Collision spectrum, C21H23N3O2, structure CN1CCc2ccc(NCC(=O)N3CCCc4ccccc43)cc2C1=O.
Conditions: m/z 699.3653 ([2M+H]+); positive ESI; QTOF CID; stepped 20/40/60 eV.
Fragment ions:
134.097;16
187.087;5
189.103;100
348.170;5
350.186;74
CCS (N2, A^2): 264.3
